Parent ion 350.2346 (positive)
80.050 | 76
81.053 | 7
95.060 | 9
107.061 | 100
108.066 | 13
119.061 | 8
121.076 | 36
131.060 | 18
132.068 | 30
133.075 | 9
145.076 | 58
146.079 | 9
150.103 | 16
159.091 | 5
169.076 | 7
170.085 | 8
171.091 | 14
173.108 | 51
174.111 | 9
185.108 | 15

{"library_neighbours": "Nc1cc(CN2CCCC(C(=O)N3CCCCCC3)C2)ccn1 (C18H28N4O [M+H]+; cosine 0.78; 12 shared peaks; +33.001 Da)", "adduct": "[M+H]+", "neutral_mass": "349.2266", "formula": "C21H27N5", "fragments": "173.108 C11H13N2+; 150.103 C8H12N3+; 145.076 C9H9N2+; 132.068 C8H8N2+; 131.060 C8H7N2+; 121.076 C7H9N2+; 107.061 C6H7N2+; 80.050 C5H6N+", "smiles": "CC(C)n1c(C2CCCN(Cc3ccnc(N)c3)C2)nc2ccccc21", "instrument": "Bruker timsTOF Pro 2", "collision_energy": "60 eV", "ccs": "184.4"}
